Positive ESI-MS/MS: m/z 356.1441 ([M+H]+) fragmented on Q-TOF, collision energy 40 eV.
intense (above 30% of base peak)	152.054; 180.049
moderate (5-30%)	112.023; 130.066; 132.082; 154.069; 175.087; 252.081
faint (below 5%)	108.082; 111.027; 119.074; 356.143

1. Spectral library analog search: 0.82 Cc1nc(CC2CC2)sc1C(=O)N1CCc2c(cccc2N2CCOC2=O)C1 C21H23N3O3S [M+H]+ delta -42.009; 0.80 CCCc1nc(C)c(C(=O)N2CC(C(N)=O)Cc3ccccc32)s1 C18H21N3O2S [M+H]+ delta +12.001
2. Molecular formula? C19H21N3O2S
3. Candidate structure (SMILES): O=C(N)C1Cc2ccccc2CN1C(=O)c1sc(CC2CC2)nc1C
